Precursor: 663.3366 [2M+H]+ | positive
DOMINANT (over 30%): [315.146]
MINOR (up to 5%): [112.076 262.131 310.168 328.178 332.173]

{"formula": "C16H21N5O3", "fragments": "332.173 C16H22N5O3+, 315.146 C16H19N4O3+, 262.131 C12H16N5O2+", "name": "5-{5-[1-(2-methylpropanoyl)piperidin-4-yl]-1,2,4-oxadiazol-3-yl}-1H-pyrrole-3-carboxamide", "smiles": "c1[nH]c(-c2noc(C3CCN(C(=O)C(C)C)CC3)n2)cc1C(N)=O", "instrument": "Bruker timsTOF Pro 2", "collision_energy": "40 eV", "ccs": "245.8"}
